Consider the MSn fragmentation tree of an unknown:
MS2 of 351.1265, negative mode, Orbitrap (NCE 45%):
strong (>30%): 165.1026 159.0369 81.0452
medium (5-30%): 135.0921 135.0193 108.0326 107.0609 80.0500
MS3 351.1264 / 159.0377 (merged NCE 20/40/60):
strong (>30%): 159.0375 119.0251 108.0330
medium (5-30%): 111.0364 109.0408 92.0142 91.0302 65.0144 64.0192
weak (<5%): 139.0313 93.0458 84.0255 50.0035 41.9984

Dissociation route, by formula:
C16H17F2N4O3-, minus C10H12N2O2 gives C6H5F2N2O-
ADDUCT: [M-H]-
FORMULA: C16H18F2N4O3
SMILES: Cc1c(C(=O)Nc2ccc(OC(F)F)nc2)cnn1C1CCOCC1
